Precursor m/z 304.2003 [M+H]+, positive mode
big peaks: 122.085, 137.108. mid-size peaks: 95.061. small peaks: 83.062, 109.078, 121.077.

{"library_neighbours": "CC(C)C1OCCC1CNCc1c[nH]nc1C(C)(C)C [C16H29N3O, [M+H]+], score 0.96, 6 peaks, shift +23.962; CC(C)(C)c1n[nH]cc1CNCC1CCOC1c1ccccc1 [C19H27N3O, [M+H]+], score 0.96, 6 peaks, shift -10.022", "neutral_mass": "303.1922", "formula": "C15H24F3N3", "groups": "secondary amine, pyrazole, trifluoromethyl", "smiles": "CC(C)(C)c1n[nH]cc1CNC1CCC(C(F)(F)F)CC1", "name": "N-[(3-tert-butyl-1H-pyrazol-4-yl)methyl]-4-(trifluoromethyl)cyclohexan-1-amine", "instrument": "Bruker timsTOF Pro 2", "collision_energy": "40 eV", "ccs": "174.1"}
